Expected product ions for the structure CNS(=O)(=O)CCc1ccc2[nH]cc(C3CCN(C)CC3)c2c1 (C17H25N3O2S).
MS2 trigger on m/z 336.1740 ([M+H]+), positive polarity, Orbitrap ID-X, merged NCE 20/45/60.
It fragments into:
+++ (over 30%): 70.0650,98.0964,336.1740
++ (5 to 30%): 44.0494,55.0541,96.0807
+ (up to 5%): 42.0338,210.1285,241.1707
